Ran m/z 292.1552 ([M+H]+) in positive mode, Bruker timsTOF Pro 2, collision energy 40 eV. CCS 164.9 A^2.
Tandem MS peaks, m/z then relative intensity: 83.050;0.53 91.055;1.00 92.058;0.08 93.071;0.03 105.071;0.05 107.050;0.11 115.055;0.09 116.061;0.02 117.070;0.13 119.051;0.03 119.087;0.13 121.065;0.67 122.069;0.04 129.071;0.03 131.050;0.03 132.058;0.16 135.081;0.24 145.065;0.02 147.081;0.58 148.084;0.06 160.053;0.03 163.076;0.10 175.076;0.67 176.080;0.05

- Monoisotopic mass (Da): 291.1471
- For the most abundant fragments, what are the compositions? 175.076 C11H11O2+; 147.081 C10H11O+; 135.081 C9H11O+; 132.058 C9H8O+; 121.065 C8H9O+; 117.070 C9H9+; 91.055 C7H7+; 83.050 C5H7O+
- Annotation, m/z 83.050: C5H7O+
- Which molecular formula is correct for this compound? C16H21NO4
- RDBE: 7
- What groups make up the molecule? carboxylic acid; amide; methoxy; benzene ring
- Structure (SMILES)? COc1ccccc1CC(CNC(=O)C1CC1C)C(=O)O
